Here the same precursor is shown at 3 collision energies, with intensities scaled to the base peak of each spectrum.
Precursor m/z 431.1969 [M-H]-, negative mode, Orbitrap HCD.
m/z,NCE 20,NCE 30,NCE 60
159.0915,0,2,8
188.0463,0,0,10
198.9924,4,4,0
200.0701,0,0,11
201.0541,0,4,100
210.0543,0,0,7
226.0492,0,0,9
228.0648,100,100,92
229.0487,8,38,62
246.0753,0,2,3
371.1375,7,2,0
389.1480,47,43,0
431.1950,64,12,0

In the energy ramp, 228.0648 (C13H10NO3-) starts as the base peak and 201.0541 (C12H9O3-) ends as it.
formula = C26H28N2O4
smiles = Cc1cc(=O)oc2cc(OC(C)C)c(CCC(=O)NCCc3c[nH]c4ccccc34)cc12
